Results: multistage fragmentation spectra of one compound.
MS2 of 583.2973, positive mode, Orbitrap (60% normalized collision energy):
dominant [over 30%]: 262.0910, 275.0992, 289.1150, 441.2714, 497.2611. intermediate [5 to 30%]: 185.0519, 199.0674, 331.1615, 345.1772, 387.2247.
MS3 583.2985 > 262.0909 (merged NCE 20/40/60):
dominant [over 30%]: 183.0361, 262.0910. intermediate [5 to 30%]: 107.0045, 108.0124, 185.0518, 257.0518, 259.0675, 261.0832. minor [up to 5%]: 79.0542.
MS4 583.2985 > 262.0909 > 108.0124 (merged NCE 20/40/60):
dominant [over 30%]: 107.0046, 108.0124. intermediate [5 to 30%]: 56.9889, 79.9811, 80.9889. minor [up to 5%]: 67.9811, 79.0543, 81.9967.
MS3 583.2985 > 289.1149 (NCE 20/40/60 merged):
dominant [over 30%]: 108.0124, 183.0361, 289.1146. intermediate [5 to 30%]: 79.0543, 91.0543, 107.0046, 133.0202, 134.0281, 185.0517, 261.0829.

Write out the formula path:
C37H44O4P+ -(C19H29O4)-> C18H15P+
C37H44O4P+ -(C17H26O4)-> C20H18P+
By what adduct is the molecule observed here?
[M]+
Predicted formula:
C37H44O4P+
Structural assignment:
COC1=C(OC)C(=O)C(CCCCCCCCCC[P+](c2ccccc2)(c2ccccc2)c2ccccc2)=C(C)C1=O
So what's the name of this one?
mitoquinone
